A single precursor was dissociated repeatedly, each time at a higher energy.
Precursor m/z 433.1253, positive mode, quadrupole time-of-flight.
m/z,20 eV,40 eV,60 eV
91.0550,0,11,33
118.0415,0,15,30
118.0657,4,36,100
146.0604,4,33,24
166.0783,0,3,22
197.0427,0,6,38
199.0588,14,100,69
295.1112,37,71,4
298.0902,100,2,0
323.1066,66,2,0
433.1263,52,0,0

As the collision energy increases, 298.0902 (C17H16NO2S+) gives way to 118.0657 (C8H8N+) as the dominant ion.
Q: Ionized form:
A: [M+H]+
Q: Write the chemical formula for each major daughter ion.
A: 323.1066 C15H19N2O4S+; 298.0902 C17H16NO2S+; 295.1112 C14H19N2O3S+; 199.0588 C13H11S+; 197.0427 C13H9S+; 146.0604 C9H8NO+; 118.0657 C8H8N+; 118.0415 C8H6O+
Q: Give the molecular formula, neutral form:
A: C21H24N2O4S2
Q: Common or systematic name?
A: N-(1,1-dioxo-1lambda6-thiolan-3-yl)-3-[2-phenyl-2-(phenylsulfanyl)acetamido]propanamide
Q: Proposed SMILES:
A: c1(C(Sc2ccccc2)C(=O)NCCC(=O)NC2CCS(=O)(=O)C2)ccccc1
